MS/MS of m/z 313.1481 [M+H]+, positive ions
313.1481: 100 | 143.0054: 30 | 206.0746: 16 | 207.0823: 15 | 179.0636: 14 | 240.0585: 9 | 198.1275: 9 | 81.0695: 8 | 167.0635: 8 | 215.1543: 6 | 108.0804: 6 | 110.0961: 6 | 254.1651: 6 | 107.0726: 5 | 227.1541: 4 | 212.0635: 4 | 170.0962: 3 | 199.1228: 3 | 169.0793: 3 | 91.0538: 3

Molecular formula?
C17H20N4S
Can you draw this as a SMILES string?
Cc1cccc(NC2=NC(=S)N(CC#N)C23CCCCC3)c1
Instrument:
Orbitrap ID-X
Collision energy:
NCE 20/45/60 merged
